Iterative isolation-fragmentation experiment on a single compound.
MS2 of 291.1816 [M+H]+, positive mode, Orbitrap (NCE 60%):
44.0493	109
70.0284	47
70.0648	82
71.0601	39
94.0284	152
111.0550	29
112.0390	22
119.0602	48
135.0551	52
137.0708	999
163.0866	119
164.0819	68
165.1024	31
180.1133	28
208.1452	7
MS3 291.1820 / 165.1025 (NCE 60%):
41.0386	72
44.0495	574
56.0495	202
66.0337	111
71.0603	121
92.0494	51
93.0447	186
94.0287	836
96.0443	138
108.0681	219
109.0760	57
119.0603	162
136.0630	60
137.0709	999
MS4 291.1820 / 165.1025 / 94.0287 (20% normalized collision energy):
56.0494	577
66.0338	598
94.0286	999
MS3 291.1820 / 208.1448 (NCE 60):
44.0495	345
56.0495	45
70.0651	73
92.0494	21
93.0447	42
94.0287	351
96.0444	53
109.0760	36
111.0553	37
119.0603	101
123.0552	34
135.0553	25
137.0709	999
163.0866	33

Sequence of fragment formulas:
C15H23N4O2+, minus C6H10N2O gives C9H13N2O+, minus C4H9N gives C5H4NO+
C15H23N4O2+, minus C4H5NO gives C11H18N3O+
- Elemental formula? C15H22N4O2
- Give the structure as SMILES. CCOc1cccc(N2CCN(C(=O)NC3CC3)CC2)n1
